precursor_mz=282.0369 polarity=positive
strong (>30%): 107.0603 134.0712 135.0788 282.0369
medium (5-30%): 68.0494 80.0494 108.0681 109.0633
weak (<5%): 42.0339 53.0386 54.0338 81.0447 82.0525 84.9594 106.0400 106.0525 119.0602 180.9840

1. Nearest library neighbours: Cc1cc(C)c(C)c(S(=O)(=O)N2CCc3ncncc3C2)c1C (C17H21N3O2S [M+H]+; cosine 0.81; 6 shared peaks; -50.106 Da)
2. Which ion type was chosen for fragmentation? [M+H]+
3. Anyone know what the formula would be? C11H11N3O2S2
4. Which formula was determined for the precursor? C11H12N3O2S2+
5. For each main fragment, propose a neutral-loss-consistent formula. 135.0788 C7H9N3+; 134.0712 C7H8N3+; 109.0633 C5H7N3+; 108.0681 C6H8N2+; 107.0603 C6H7N2+; 106.0525 C6H6N2+; 81.0447 C4H5N2+
6. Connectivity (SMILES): n1cc(NS(=O)(=O)c2ccsc2)cnc1C1CC1
7. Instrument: Orbitrap ID-X, MSn scans merged into one pseudo-MS2
8. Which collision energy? stepped or merged NCE 20/40/45/60
